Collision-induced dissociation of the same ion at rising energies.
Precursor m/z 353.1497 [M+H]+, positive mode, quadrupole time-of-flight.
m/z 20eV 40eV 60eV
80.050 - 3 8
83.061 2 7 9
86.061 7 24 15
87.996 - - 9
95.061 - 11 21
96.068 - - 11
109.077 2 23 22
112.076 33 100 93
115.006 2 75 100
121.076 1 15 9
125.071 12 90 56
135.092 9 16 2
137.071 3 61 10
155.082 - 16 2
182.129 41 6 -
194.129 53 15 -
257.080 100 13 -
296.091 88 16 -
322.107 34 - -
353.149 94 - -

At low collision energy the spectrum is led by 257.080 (C10H14ClN4O2+); at high energy, 115.006 (C4H4ClN2+) takes over.
fragments	322.107 C14H17ClN5O2+; 296.091 C12H15ClN5O2+; 257.080 C10H14ClN4O2+; 194.129 C10H16N3O+; 182.129 C9H16N3O+; 155.082 C7H11N2O2+; 137.071 C7H9N2O+; 135.092 C8H11N2+
formula	C15H21ClN6O2
smiles	CN1CCOC(CNC(=O)Cn2cc(Cl)cn2)C1c1ccnn1C
